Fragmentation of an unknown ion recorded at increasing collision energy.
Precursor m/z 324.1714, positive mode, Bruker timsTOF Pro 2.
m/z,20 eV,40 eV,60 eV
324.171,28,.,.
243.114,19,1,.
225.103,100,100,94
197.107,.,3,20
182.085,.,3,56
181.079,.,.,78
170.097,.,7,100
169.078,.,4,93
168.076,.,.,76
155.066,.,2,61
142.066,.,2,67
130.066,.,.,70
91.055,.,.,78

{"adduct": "[M+H]+", "fragments": "225.103 C14H13N2O+; 197.107 C13H13N2+; 182.085 C12H10N2+; 181.079 C12H9N2+; 169.078 C11H9N2+; 91.055 C7H7+", "formula": "C19H21N3O2", "name": "N-(1-hydroxypent-4-yn-2-yl)-1-(2-methylphenyl)-1H,4H,5H,6H-cyclopenta[c]pyrazole-3-carboxamide", "smiles": "C#CCC(CO)NC(=O)c1nn(-c2ccccc2C)c2c1CCC2"}
